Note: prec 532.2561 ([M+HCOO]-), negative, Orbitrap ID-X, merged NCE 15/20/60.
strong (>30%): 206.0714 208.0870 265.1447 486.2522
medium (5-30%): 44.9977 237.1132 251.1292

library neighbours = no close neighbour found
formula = C28H33N5O3
groups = amide; methoxy; benzene ring; pyrimidine
smiles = CCN(CC)c1ncnc2c(-c3ccccc3)cn(CC(=O)NCCc3ccc(OC)c(OC)c3)c12
